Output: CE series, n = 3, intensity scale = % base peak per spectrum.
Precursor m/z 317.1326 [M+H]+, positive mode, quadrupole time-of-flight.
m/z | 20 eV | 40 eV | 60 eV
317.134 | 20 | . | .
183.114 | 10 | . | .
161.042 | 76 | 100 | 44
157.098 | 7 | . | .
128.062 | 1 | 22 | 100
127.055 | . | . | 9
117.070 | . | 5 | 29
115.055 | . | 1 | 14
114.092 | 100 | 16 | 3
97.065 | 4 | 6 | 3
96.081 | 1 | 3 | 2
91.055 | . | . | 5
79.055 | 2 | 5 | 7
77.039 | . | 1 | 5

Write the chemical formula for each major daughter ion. 161.042 C10H9S+, 114.092 C6H12NO+
Give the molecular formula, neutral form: C17H20N2O2S
Structure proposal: CC(NC(=O)NC1CC2CCC1O2)c1csc2ccccc12
